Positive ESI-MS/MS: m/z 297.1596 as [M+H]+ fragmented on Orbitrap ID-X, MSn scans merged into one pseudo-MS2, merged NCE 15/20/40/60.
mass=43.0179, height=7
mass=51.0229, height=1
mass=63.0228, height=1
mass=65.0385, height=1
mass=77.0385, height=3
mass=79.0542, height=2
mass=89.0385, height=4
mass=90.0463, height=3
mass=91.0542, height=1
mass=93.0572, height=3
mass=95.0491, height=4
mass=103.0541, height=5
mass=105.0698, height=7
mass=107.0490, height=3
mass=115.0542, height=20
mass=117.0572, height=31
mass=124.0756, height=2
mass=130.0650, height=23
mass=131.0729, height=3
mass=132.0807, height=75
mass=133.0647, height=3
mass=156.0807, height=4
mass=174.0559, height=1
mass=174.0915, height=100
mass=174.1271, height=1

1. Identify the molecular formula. C18H20N2O2
2. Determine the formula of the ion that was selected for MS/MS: C18H21N2O2+
3. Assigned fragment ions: 174.0915 C11H12NO+, 132.0807 C9H10N+, 130.0650 C9H8N+, 117.0572 C8H7N+, 115.0542 C9H7+
4. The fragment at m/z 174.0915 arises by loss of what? C7H9NO
5. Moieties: amide; phenol; secondary amine; benzene ring
6. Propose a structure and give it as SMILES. C(C)(=O)N1CCC(NCc2cccc(O)c2)c2ccccc21
